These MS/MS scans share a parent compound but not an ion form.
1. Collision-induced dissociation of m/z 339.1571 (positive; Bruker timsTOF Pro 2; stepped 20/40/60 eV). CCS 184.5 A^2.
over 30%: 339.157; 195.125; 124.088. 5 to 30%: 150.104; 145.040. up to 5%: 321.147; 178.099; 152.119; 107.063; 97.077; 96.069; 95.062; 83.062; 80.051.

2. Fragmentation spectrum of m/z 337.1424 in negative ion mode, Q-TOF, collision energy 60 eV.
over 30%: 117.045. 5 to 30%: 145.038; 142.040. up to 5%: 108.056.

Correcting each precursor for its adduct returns 338.1498 from 339.1571 as [M+H]+; 338.1497 from 337.1424 as [M-H]-.
{"formula": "C17H18N6O2", "fragments": "from the [M-H]- precursor, 142.040 C8H4N3-, 117.045 C7H5N2-, 108.056 C5H6N3-", "smiles": "Cc1cc(N2CCC(NC(=O)c3n[nH]c4ccccc34)C2=O)n(C)n1"}
